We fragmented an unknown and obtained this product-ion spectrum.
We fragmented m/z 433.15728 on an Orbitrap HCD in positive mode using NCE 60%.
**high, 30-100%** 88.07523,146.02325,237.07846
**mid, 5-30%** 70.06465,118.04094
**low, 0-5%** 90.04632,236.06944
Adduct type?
[M+H]+
Uncharged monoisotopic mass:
432.1508
The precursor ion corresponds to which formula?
C25H25N2O3S+
Annotated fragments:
237.07846 C15H11NO2+, 146.02325 C8H4NO2+, 118.04094 C8H6O+, 88.07523 C4H10NO+, 70.06465 C4H8N+
Assignment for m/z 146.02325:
C8H4NO2+
To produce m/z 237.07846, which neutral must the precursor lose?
C10H14NOS
Identify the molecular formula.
C25H24N2O3S
What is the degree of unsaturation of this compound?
15
Please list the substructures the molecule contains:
amide; thioether; benzene ring; morpholine
Connectivity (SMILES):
O=C(Nc1ccccc1C(=O)N1CCOCC1)c1ccc(CSc2ccccc2)cc1
